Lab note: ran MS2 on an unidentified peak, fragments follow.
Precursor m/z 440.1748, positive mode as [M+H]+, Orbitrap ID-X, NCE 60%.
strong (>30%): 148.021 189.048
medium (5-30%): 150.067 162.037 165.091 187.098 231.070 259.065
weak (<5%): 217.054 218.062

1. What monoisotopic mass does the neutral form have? 439.1678
2. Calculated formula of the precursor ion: C22H26N5O3S+
3. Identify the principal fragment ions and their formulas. 259.065 C12H11N4OS+; 231.070 C11H11N4S+; 218.062 C10H10N4S+; 187.098 C10H11N4+; 165.091 C10H13O2+
4. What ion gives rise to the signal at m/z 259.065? C12H11N4OS+
5. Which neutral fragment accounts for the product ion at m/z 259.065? C10H15NO2
6. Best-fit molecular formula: C22H25N5O3S
7. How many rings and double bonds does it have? 13
8. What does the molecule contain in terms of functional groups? amide; methoxy; aniline nitrogen; thioether; benzene ring
9. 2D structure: COc1ccc(CCNC(=O)CSc2nnc3n2CCN3c2ccccc2)cc1OC
